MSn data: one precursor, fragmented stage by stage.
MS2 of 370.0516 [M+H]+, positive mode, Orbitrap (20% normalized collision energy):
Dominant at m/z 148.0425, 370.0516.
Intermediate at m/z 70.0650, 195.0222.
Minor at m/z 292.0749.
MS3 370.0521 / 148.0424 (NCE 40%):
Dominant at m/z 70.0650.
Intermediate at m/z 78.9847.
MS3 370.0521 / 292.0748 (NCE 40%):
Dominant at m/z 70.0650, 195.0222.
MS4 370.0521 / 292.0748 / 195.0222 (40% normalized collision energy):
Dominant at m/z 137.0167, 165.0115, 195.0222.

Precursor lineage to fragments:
C14H16N3O5S2+, minus C9H6N2O3S gives C5H10NO2S+
C14H16N3O5S2+, minus CH2O2S gives C13H14N3O3S+, minus C5H7NO gives C8H7N2O2S+
From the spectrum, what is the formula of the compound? C14H15N3O5S2
Structure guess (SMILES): CS(=O)(=O)N1CCCC1C(=O)Nc1nc2cc3c(cc2s1)OCO3
